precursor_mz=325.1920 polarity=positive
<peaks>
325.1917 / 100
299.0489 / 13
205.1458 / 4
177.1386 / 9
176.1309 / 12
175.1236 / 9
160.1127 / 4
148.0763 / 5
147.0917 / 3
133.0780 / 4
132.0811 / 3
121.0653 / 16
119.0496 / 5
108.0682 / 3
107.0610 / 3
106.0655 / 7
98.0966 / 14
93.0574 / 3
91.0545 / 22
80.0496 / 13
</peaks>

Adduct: [M+H]+
Candidate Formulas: C17H25FN2O3 (-0.6 ppm), C11H26FN6O2P (+2.6 ppm), C20H24N2O2 (+2.9 ppm), C10H28N8S2 (-9.6 ppm); 27 CHNOPSFCl formulas within 10 ppm
Formula: C20H24N2O2
Precursor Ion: C20H25N2O2+
Fragments: 177.1386 C11H17N2+; 176.1309 C11H16N2+; 175.1236 C11H15N2+; 121.0653 C8H9O+; 106.0655 C7H8N+; 98.0966 C6H12N+; 91.0545 C7H7+; 80.0496 C5H6N+
Smiles: COc1ccccc1CC(=O)N1CCCCCC1c1ccncc1
Instrument: Bruker timsTOF Pro 2
Collision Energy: stepped 20/40/60 eV
Ccs: 178.8
